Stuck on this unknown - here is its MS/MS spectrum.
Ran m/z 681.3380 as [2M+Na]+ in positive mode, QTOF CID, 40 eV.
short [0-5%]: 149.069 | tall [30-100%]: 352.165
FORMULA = C18H23N3O3
SMILES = CCCn1c(C(=O)OCC2CCCN2C(N)=O)cc2ccccc21
